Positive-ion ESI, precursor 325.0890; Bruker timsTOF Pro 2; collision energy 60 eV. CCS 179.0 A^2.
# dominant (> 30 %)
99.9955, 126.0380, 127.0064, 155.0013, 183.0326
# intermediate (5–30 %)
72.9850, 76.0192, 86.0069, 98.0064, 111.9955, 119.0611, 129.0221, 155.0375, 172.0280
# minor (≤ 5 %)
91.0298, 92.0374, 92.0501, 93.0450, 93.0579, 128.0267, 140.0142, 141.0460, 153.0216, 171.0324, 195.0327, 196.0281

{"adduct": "[M+H]+", "neutral_mass": "324.0812", "precursor_ion": "C14H18ClN4OS+", "fragments": "183.0326 C8H8ClN2O+; 127.0064 C5H4ClN2+; 126.0380 C6H8NS+", "formula": "C14H17ClN4OS", "rdbe": "8", "groups": "amide, aniline nitrogen, pyridine, thiazole, aryl chloride", "smiles": "CCNc1ncc(C(=O)NC(C)(C)c2nccs2)cc1Cl"}
